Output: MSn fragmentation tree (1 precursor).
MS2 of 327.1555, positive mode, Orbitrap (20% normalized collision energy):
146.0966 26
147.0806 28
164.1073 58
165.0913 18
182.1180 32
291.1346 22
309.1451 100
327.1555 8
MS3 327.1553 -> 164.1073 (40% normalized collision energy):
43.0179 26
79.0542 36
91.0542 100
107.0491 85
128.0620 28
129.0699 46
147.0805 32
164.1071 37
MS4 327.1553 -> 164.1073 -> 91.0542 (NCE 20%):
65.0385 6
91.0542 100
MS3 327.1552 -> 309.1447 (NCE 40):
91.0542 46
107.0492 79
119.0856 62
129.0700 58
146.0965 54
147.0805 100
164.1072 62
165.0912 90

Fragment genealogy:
C15H23N2O6+ -(C5H9NO5)-> C10H14NO+ -(C3H7NO)-> C7H7+
C15H23N2O6+ -(H2O)-> C15H21N2O5+
What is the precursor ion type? [M+H]+. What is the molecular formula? C15H22N2O6. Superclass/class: Carboxylic acids and derivatives / Amino acids, peptides, and analogues. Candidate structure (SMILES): CC(NC(=O)C(N)CC(O)C(=O)O)C(O)C12CC1CC=CC2=O.
